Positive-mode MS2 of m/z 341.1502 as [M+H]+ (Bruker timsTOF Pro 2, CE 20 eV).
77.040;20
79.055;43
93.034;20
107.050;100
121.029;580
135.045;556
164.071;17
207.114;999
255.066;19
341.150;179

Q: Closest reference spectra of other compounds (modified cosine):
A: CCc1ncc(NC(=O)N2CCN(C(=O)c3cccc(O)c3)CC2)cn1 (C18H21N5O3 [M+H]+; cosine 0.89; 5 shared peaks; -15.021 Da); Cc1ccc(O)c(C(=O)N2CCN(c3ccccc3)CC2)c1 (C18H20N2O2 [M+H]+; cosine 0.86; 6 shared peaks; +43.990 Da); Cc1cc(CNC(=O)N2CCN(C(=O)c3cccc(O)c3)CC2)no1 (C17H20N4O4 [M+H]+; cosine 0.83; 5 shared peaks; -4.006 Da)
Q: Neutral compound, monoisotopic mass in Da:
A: 340.1423
Q: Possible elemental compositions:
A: C13H26Cl2N4O2 (-1.1 ppm), C10H22FN6O4P (+1.5 ppm), C19H20N2O4 (+1.8 ppm), C9H21FN8O3S (-3.6 ppm), C15H16N8O2 (+9.7 ppm); 60 CHNOPSFCl formulas within 10 ppm
Q: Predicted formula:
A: C19H20N2O4
Q: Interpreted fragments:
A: 207.114 C11H15N2O2+, 135.045 C8H7O2+, 121.029 C7H5O2+, 107.050 C7H7O+, 79.055 C6H7+
Q: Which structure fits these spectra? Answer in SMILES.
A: O=C(c1cccc(O)c1)N1CCN(C(=O)C2CC2c2ccco2)CC1
